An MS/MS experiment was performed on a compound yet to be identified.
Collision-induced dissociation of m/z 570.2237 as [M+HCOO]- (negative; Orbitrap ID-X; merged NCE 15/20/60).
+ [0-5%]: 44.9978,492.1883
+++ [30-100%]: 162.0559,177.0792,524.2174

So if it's [M+HCOO]-, the molecule itself is 570.2237 - 44.9982 = 525.2255 Da.
164 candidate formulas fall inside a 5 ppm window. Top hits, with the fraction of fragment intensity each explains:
C26H32ClN7O3 0.0 ppm, 100%
C25H32N7O4P +0.3 ppm, 100%
C31H31N3O5 -1.7 ppm, 100%
Candidate C31H31N3O5 preferred (-1.7 ppm, RDBE 18); candidates such as C26H32ClN7O3 achieve the same coverage only with more heteroatom kinds.
With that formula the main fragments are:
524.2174 C31H30N3O5-, loss of formic acid from the adduct (CH2O2)
177.0792 C10H11NO2-, loss of C22H21N2O5
162.0559 C9H8NO2-, loss of C23H24N2O5
What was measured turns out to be COc1ccc(C2Nc3ccccc3C(=O)N2Cc2ccco2)cc1COc1c(C)cc(NC(C)=O)cc1C, i.e. C31H31N3O5.
